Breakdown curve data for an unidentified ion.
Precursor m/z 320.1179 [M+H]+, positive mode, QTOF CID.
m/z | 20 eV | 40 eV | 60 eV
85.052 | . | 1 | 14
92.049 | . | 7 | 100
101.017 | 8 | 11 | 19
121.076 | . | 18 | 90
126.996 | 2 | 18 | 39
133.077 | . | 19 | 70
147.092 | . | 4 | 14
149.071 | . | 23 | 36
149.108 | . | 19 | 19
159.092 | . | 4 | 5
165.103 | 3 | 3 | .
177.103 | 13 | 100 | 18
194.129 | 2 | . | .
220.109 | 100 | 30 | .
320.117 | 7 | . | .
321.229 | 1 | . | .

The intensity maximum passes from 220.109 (C11H14N3O2+) at low energy to 92.049 (C6H6N+) at high energy.
{"fragments": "220.109 C11H14N3O2+, 177.103 C10H13N2O+, 149.108 C9H13N2+, 149.071 C8H9N2O+, 147.092 C9H11N2+, 133.077 C8H9N2+, 126.996 C4H3N2OS+, 121.076 C7H9N2+", "formula": "C14H17N5O2S", "smiles": "O=C(NCc1cccnc1N1CCOCC1)Nc1nccs1", "name": "1-{[2-(morpholin-4-yl)pyridin-3-yl]methyl}-3-(1,3-thiazol-2-yl)urea"}
